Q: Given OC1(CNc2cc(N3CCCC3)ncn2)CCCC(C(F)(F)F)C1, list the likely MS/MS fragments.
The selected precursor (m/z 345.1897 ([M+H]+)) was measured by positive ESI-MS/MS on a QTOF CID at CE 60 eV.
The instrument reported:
115.0358	39
121.0764	67
123.0616	67
135.0669	52
143.0669	33
163.0734	27
165.1139	100
177.1140	41
Collision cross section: 180.9
